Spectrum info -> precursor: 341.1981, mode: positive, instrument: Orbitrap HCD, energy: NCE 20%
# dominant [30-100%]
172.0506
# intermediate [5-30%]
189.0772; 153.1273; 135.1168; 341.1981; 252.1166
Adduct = [M+H]+
Neutral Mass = 340.1899
Formula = C19H24N4O2
Fragments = 189.0772 C9H9N4O+; 172.0506 C9H6N3O+; 153.1273 C10H17O+; 135.1168 C10H15+
Groups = amide; pyridine; pyrazole
Smiles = n1cccn1-c1ncccc1C(=O)NC1CCOC2(CCCCC2)C1
